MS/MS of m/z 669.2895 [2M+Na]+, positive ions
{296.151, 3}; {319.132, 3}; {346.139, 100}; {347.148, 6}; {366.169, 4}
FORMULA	C16H17N7O
INSTRUMENT	Bruker timsTOF Pro 2
COLLISION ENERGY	20 eV
CCS	237.1
